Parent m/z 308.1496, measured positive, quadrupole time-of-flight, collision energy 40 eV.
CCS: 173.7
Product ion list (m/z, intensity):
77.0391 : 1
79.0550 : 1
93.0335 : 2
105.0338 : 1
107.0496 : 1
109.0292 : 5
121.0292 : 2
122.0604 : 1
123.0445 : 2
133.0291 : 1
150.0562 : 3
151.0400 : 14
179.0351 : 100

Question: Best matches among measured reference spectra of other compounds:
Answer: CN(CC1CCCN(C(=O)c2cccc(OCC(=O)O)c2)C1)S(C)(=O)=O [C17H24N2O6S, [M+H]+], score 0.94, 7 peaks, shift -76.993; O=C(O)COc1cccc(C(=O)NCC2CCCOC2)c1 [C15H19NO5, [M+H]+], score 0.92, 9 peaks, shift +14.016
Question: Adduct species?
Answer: [M+H]+
Question: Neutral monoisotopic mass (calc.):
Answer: 307.1420
Question: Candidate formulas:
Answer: C16H21NO5 (+1.1 ppm), C9H18F5N5O (-2.7 ppm), C14H26FNOS2 (-5.4 ppm), C15H22N3O2P (-8.6 ppm), C9H21F4N5S (-9.9 ppm); 26 CHNOPSFCl formulas within 10 ppm
Question: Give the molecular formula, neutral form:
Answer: C16H21NO5
Question: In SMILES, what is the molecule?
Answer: CC1(C)OCCC1CNC(=O)c1cccc(OCC(=O)O)c1
Question: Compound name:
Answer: 2-(3-{[(2,2-dimethyloxolan-3-yl)methyl]carbamoyl}phenoxy)acetic acid
